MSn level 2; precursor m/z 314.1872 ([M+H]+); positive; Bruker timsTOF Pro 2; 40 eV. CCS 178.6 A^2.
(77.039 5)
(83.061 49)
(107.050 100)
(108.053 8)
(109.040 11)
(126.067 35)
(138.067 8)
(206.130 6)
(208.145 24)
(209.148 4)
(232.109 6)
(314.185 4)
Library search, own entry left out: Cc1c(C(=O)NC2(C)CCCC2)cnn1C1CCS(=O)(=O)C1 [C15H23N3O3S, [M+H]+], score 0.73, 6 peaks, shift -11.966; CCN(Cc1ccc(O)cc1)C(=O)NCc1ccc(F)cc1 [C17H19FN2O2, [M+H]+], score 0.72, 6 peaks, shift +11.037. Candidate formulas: C13H26F3N3S (-0.1 ppm), C18H23N3O2 (+2.9 ppm), C10H27N5O4S (+4.9 ppm), C10H28ClN7S (-5.2 ppm); 26 CHNOPSFCl formulas within 10 ppm. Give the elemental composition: C18H23N3O2. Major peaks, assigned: 232.109 C12H14N3O2+; 208.145 C11H18N3O+; 206.130 C11H16N3O+; 138.067 C6H8N3O+; 126.067 C5H8N3O+; 109.040 C5H5N2O+; 107.050 C7H7O+; 83.061 C4H7N2+. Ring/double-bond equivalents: 9. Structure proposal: c1cc(C(=O)N(Cc2ccc(O)cc2)C2CCCCC2)n(C)n1.
